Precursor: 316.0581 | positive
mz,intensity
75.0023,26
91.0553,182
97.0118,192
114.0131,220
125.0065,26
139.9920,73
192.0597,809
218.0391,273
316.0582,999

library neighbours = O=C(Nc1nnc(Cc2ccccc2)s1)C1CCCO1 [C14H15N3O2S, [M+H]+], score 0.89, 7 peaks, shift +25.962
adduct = [M+H]+
neutral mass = 315.0500
candidate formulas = C11H16ClF2NO3S (+0.2 ppm), C15H13N3OS2 (+2.6 ppm), C7H14F5N3OS2 (+3.1 ppm), C10H15ClFNO7 (-4.1 ppm), C12H11F2N3O3S (+6.0 ppm); 73 CHNOPSFCl formulas within 10 ppm
formula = C15H13N3OS2
name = N-(5-benzyl-1,3,4-thiadiazol-2-yl)-2-(thiophen-2-yl)acetamide
smiles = O=C(Cc1cccs1)Nc1nnc(Cc2ccccc2)s1
instrument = Bruker timsTOF Pro 2
collision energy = 20/40/60 eV combined
ccs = 174.4
